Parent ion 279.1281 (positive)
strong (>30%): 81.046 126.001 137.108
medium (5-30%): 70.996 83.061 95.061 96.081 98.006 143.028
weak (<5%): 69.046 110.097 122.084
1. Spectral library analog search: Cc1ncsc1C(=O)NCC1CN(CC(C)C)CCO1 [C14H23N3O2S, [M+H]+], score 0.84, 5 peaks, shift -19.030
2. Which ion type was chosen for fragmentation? [M+H]+
3. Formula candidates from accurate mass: C13H18N4OS (+2.5 ppm), C11H20FN2O3P (+4.6 ppm), C15H16F2N2O (-8.1 ppm); 21 CHNOPSFCl formulas within 10 ppm
4. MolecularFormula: C13H18N4OS
5. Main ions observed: 137.108 C8H13N2+, 126.001 C5H4NOS+, 81.046 C4H5N2+
6. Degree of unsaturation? 7
7. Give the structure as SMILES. Cc1ncsc1C(=O)NCc1nccn1CC(C)C
8. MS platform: Bruker timsTOF Pro 2
9. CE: 40 eV
10. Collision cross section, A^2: 166.7
